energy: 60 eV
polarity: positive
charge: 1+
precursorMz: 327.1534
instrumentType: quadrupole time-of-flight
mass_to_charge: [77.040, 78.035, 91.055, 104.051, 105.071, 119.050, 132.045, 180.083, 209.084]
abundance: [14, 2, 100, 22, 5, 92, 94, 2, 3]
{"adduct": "[M+H]+", "precursor_ion": "C19H23N2OS+", "formula": "C19H22N2OS", "rdbe": "10", "smiles": "Cc1ccc(C(=O)Nc2ccccc2CN2CCSCC2)cc1"}
